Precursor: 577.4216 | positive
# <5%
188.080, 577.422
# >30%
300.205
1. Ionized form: [2M+Na]+
2. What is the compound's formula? C16H27N3O
3. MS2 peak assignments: 300.205 C16H27N3NaO+, 188.080 C8H11N3NaO+
4. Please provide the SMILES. CC(C)C1CN(C(=O)c2ccn(C(C)C)n2)C1C(C)C
5. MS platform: Bruker timsTOF Pro 2
6. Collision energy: 20/40/60 eV combined
7. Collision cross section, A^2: 254.5
